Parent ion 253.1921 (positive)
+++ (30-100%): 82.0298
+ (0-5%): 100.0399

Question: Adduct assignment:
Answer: [M+H]+
Question: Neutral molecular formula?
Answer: C14H24N2O2
Question: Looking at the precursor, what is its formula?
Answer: C14H25N2O2+
Question: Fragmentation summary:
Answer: 82.0298 C4H4NO+
Question: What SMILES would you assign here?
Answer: CCCCN(CCCC)C(=O)Cc1cc(C)no1
Question: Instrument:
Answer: Bruker timsTOF Pro 2
Question: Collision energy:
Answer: 60 eV
